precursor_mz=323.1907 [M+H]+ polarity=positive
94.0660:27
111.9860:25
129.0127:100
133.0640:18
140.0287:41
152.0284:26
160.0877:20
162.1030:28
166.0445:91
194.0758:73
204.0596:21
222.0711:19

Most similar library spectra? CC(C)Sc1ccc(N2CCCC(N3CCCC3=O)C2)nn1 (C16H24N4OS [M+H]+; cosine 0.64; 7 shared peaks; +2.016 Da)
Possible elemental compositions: C13H27FN4O2S (-1.4 ppm), C16H26N4OS (+2.1 ppm), C13H24F6N2 (-2.9 ppm); 23 CHNOPSFCl formulas within 10 ppm
Formula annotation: C16H26N4OS
Which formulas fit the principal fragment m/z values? 194.0758 C9H12N3S+; 166.0445 C7H8N3S+; 140.0287 C5H6N3S+
Compute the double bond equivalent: 6
Present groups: amide; thioether; piperidine
Annotation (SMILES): CCCNC(=O)C1CCCN(c2ccc(SC(C)C)nn2)C1
Instrument: Bruker timsTOF Pro 2
CE: 60 eV
Collision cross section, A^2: 182.4
